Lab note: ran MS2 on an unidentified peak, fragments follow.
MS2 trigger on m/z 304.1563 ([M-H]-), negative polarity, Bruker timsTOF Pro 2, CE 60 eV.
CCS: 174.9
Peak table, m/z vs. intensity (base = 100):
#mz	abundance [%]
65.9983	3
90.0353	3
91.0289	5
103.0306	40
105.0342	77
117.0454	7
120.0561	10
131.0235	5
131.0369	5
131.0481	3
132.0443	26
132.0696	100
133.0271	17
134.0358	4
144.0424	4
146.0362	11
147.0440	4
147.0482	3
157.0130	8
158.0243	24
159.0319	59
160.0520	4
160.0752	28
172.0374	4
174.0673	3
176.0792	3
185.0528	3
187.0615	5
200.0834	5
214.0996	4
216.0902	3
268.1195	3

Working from [M-H]-: M = 304.1563 + 1.0073 = 305.1636 Da.
Searched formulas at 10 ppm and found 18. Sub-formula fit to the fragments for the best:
C15H20FN5O -5.3 ppm, 97%
C11H24N5O3P +6.2 ppm, 76%
C10H20FN7O3 +7.9 ppm, 82%
Fragment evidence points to C15H20FN5O; deviation -5.3 ppm, 8 rings plus double bonds.
The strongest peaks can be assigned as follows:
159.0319 C7H3N4O-, loss of C8H16FN
158.0243 C7H2N4O-, loss of C8H17FN
146.0362 C7H4N3O-, loss of C8H15FN2
133.0271 C6H3N3O-, loss of C9H16FN2
131.0235 C7H3N2O-, loss of C8H16FN3
120.0561 C6H6N3-, loss of C9H13FN2O
105.0342 C7H5O-, loss of C8H14FN5
Substructures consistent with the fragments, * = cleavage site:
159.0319 *C(=O)c1c[nH]nc1-c1cnn(*)c1
158.0243 *C(=O)c1c[nH]nc1-c1cnn(*)c1
The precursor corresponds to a C15H20FN5O species with structure CCn1cc(-c2n[nH]cc2C(=O)N2CCCCC(F)C2)cn1.
